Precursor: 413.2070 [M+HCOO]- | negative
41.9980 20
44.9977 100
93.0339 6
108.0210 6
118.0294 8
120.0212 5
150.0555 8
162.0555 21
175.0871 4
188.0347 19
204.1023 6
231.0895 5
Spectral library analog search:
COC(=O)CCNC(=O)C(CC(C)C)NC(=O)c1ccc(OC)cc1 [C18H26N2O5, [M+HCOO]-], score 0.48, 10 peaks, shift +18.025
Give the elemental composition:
C22H28N2O3
Major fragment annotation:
188.0347 C10H6NO3-; 162.0555 C9H8NO2-; 150.0555 C8H8NO2-; 118.0294 C7H4NO-; 41.9980 CNO-
Suggested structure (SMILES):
N(C(=O)c1ccc(OC)cc1)C(CC(C)C)C(=O)NCc1ccc(C)cc1
MS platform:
Orbitrap ID-X
CE:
60% (normalized)
